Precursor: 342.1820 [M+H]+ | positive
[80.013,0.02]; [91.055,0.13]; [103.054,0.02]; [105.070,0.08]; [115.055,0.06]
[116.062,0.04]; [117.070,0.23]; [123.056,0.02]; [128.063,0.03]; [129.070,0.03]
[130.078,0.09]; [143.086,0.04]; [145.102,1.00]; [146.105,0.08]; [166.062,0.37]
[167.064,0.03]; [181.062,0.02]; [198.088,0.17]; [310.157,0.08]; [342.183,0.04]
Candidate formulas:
C13H29Cl2N5O (-0.6 ppm), C19H23N3O3 (+2.3 ppm), C19H26ClF2N (+7.4 ppm), C13H28ClN3O5 (+8.7 ppm); 41 CHNOPSFCl formulas within 10 ppm
Which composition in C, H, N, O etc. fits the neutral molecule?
C19H23N3O3
Main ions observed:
166.062 C7H8N3O2+, 145.102 C11H13+, 117.070 C9H9+
Which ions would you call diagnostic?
91.055 = benzyl/tropylium
Assigned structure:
COCCn1nc(C(=O)NC2CCCCc3ccccc32)ccc1=O
Instrument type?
Bruker timsTOF Pro 2
CE:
stepped 20/40/60 eV
Collision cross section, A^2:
189.5
